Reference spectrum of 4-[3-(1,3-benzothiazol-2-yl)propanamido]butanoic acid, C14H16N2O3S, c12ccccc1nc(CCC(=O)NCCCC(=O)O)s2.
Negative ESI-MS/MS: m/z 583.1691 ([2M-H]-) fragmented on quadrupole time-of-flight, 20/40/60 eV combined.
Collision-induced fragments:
BIG PEAKS [above 30% of base peak]: 291.081 [C14H15N2O3S-]. MID-SIZE PEAKS [5-30%]: 102.056 [C4H8NO2-] / 134.006 [C7H4NS-]. SMALL PEAKS [below 5%]: 188.018 [C10H6NOS-] / 205.044 [C10H9N2OS-].
Collision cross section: 233.8
